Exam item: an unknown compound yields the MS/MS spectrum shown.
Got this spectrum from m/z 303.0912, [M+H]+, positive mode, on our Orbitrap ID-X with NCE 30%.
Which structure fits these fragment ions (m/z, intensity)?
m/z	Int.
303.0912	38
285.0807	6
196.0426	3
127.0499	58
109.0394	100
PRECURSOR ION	C14H15N4O2S+
NEUTRAL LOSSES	H2O (water) to 285.0807
FORMULA	C14H14N4O2S
GROUPS	amide, methoxy, benzene ring, pyrazole, thiazole
SMILES	COc1ccc(C)c2sc(NC(=O)c3ccn(C)n3)nc12
